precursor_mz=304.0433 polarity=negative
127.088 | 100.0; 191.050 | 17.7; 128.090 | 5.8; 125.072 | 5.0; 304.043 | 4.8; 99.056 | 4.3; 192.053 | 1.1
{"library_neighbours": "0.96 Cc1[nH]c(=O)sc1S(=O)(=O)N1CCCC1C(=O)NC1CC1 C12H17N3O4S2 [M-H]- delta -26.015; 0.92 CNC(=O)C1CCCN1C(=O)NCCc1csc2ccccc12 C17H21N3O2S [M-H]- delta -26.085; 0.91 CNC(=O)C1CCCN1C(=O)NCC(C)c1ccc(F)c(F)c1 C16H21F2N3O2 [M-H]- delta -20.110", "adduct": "[M-H]-", "formula": "C10H15N3O4S2", "fragments": "191.050 C6H11N2O3S-; 127.088 C6H11N2O-; 125.072 C6H9N2O-; 99.056 C4H7N2O-", "groups": "amide; sulfonamide; pyrrolidine; thiazole", "smiles": "CNC(=O)C1CCCN1S(=O)(=O)c1sc(=O)[nH]c1C", "instrument": "Bruker timsTOF Pro 2", "collision_energy": "stepped 20/40/60 eV", "ccs": "162.6"}
